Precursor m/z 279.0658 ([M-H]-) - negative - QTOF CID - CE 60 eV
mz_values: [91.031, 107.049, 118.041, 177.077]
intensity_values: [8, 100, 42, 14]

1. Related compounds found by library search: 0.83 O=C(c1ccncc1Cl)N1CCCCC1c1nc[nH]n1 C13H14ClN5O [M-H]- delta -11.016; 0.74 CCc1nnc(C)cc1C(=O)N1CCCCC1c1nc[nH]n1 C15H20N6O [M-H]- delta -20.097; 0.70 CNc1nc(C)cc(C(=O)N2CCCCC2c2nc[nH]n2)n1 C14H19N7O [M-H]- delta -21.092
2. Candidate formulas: C7H10F2N6O4 (-0.3 ppm), C12H13ClN4O2 (+1.3 ppm), C11H13N4O3P (+2.0 ppm), C7H14Cl2N8 (+4.4 ppm), C14H13FO5 (-5.8 ppm); 44 CHNOPSFCl formulas within 10 ppm
3. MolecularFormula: C12H13ClN4O2
4. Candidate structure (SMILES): O=C(c1ccoc1Cl)N1CCCCC1c1nc[nH]n1
